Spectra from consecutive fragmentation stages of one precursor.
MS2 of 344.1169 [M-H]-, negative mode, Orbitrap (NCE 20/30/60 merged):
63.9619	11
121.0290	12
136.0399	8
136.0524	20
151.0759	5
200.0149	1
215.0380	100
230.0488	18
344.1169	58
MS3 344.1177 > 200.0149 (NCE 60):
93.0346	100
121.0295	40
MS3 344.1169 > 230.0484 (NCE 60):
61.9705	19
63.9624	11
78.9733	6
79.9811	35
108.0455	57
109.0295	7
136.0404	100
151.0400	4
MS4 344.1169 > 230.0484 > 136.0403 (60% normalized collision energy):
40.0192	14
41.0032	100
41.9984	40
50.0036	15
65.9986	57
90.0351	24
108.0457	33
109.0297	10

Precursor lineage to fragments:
C15H22NO6S- -(C6H10O2)-> C9H12NO4S-
formula	C15H23NO6S
smiles	N(C(C(=O)O)C(C)(C)C)S(=O)(=O)c1cc(OC)c(OC)cc1C
name	(2S)-2-(4,5-dimethoxy-2-methylbenzenesulfonamido)-3,3-dimethylbutanoic acid
